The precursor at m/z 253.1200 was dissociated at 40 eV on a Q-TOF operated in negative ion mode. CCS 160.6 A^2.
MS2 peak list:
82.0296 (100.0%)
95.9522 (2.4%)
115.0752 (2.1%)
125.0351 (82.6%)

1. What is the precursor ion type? [M-H]-
2. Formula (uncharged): C12H18N2O4
3. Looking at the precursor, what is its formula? C12H17N2O4-
4. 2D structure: CCC(CC)(CNC(=O)c1ocnc1C)C(=O)O
